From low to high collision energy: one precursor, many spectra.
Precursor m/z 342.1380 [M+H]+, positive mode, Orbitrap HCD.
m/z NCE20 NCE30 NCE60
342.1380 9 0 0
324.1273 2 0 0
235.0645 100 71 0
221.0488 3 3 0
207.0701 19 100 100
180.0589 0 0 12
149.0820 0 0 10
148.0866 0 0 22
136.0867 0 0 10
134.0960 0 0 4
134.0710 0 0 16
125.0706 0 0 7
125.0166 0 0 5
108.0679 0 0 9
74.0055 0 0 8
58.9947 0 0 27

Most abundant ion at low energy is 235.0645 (C10H11N4OS+); at high energy it is 207.0701 (C9H11N4S+).
Question: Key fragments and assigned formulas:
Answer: 235.0645 C10H11N4OS+, 207.0701 C9H11N4S+, 58.9947 C2H3S+
Question: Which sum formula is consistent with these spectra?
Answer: C17H19N5OS
Question: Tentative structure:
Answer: Cc1ccc(NC(=O)C(C)Sc2nc3nc(C)cc(C)n3n2)cc1
